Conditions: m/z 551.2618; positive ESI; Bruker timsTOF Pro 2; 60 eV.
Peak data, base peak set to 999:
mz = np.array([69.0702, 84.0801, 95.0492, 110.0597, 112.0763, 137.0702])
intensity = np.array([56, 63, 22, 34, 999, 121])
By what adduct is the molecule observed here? [2M+H]+
Elemental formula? C14H17N3O3
What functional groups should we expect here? lactam; furan
Structural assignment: Cc1cc(-c2noc(C3(C)CCC(=O)NC3)n2)c(C)o1
